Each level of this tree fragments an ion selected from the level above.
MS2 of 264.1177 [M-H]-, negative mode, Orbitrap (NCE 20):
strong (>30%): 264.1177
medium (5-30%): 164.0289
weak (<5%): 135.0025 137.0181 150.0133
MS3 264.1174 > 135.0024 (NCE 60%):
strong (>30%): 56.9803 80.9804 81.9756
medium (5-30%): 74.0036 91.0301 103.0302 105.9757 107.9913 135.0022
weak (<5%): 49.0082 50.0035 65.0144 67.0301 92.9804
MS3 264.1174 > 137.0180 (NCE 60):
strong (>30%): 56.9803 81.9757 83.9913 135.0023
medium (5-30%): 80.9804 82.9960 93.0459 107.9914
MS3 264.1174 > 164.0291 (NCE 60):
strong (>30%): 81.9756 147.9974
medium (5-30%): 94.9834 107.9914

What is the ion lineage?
C13H18N3OS- -(C7H15NO)-> C6H3N2S-
C13H18N3OS- -(C7H13NO)-> C6H5N2S-
C13H18N3OS- -(C6H12O)-> C7H6N3S-
{"formula": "C13H19N3OS", "smiles": "n1cnc2ccsc2c1NCC(O)CC(C)(C)C"}
